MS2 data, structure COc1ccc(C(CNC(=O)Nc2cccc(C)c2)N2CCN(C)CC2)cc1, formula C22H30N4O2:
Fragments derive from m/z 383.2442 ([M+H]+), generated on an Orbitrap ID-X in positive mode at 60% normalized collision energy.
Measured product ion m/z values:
tall, > 30 % at m/z 150.091 [C9H12NO+],121.065 [C8H9O+],118.065 [C8H8N+].
medium, 5–30 % at m/z 135.068 [C8H9NO+],123.080 [C8H11O+],91.054 [C7H7+].
short, ≤ 5 % at m/z 119.073 [C8H9N+],101.107 [C5H13N2+].
